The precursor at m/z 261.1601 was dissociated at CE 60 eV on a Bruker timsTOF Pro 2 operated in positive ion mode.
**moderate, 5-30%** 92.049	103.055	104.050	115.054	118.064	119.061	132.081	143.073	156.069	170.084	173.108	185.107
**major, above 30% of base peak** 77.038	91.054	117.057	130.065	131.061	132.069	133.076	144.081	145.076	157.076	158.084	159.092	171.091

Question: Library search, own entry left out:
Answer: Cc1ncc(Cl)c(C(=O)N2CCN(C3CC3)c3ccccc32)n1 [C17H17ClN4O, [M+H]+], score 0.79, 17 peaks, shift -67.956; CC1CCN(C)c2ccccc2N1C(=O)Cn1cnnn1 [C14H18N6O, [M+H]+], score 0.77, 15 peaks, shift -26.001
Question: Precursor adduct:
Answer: [M+H]+
Question: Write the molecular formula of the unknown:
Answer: C15H20N2O2
Question: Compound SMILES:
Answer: COC(C)C(=O)N1CCN(C2CC2)c2ccccc21
